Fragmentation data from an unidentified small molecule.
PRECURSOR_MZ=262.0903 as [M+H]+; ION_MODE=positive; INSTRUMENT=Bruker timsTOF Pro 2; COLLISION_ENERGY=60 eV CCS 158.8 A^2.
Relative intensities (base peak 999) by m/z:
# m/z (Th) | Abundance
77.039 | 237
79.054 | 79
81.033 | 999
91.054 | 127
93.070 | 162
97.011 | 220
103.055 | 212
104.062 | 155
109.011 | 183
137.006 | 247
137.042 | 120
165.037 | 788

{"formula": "C14H15NO2S", "smiles": "c12cc(C(=O)NCc3ccco3)sc1CCCC2"}
